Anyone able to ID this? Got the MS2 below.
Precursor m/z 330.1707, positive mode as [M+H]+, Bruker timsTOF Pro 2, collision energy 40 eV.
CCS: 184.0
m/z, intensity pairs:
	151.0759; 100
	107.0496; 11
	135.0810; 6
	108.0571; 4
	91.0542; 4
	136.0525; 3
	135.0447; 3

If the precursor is [M+H]+, then M = 330.1707 - 1.0073 = 329.1634 Da.
Entry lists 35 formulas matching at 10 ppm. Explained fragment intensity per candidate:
C12H23N7O2S +0.1 ppm, 100%
C16H24FNO5 -1.3 ppm, 100%
C19H23NO4 +2.2 ppm, 100%
C14H24ClN5O2 +4.8 ppm, 100%
C13H24N5O3P +5.3 ppm, 100%
Candidate C19H23NO4 preferred (+2.2 ppm, RDBE 9); candidates such as C12H23N7O2S achieve the same coverage only with more heteroatom kinds.
Can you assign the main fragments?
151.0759 C9H11O2+, loss of C10H13NO2
136.0525 C8H8O2+, loss of C11H16NO2
135.0810 C9H11O+, loss of C10H13NO3
135.0447 C8H7O2+, loss of C11H17NO2
108.0571 C7H8O+, loss of C12H16NO3
107.0496 C7H7O+, loss of C12H17NO3; hydroxybenzyl
91.0542 C7H7+, loss of C12H17NO4; benzyl/tropylium
Fragment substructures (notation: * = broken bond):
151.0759 *Cc1ccc(OC)c(OC)c1
136.0525 *c1ccc(OC)c(OC)c1
135.0810 *C(CC)Oc1ccccc1
135.0447 *c1ccc(OC)c(OC)c1
Spectrum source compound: c1cc(OC)c(OC)cc1CNC(=O)C(CC)Oc1ccccc1, C19H23NO4.
